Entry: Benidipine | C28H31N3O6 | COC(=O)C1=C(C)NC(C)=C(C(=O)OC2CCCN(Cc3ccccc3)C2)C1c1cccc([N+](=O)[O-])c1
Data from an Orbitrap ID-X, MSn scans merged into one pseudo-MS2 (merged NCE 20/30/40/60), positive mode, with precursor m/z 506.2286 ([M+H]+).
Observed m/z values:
≤ 5 %: m/z 180.081 [C13H10N+] 67.018 [C4H3O+] 208.075 [C14H10NO+] 269.104 [C16H15NO3+]
5–30 %: m/z 192.138 [C12H18NO+] 226.086 [C14H12NO2+] 315.097 [C16H15N2O5+] 63.023 [C5H3+] 51.023 [C4H3+]
> 30 %: m/z 91.054 [C7H7+] 65.038 [C5H5+] 174.128 [C12H16N+]
